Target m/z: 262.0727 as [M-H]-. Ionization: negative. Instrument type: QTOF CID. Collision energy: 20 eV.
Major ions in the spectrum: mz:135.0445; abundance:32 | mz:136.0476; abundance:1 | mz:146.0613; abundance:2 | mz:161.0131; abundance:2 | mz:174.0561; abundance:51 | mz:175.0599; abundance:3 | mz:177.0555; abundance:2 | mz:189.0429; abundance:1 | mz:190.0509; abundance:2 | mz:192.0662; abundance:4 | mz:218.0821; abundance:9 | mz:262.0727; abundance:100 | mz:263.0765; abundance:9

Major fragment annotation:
218.0821 C12H12NO3-; 174.0561 C10H8NO2-; 135.0445 C8H7O2-
Which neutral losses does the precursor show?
CO2 (carbon dioxide) to 218.0821
Deduce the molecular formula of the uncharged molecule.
C13H13NO5
What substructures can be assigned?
carboxylic acid, amide, benzene ring
Suggested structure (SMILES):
O=C(NC1(C(=O)O)CC1)c1cccc2c1OCCO2
